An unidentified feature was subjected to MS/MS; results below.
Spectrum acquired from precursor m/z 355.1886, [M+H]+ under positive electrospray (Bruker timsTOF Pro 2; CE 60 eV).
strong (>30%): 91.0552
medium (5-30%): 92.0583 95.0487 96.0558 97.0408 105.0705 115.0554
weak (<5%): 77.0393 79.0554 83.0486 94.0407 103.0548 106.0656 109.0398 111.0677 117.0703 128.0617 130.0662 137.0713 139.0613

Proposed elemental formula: C18H22N6O2. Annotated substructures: amide, benzene ring. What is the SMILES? Cc1nc(Cn2cc(C(=O)NCC(C)(C)Cc3ccccc3)nn2)no1.
